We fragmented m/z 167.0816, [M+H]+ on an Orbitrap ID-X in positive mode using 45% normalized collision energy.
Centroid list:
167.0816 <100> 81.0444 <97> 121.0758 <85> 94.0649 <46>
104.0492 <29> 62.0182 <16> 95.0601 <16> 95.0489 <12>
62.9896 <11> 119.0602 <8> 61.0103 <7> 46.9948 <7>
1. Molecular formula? C8H10N2O2
2. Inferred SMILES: O=C(O)C1CCn2cncc2C1
